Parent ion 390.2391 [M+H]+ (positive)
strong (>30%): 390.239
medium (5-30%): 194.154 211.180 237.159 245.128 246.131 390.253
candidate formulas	C21H31N3O4 (+0.9 ppm), C17H35F3NO3P (+3.0 ppm), C16H32ClN7O2 (+3.1 ppm), C19H36NO5P (-3.3 ppm), C22H32FN3S (+4.4 ppm); 24 CHNOPSFCl formulas within 5 ppm
formula	C21H31N3O4
groups	methoxy; tertiary amine; urea; benzene ring; piperidine; pyrrolidine
name	1-(2,3-Dimethoxyphenyl)-3-[8-(oxan-4-yl)-8-azabicyclo[3.2.1]octan-3-yl]urea
smiles	COc1cccc(NC(=O)NC2CC3CCC(C2)N3C2CCOCC2)c1OC
instrument	Orbitrap ID-X
collision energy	20% (normalized)
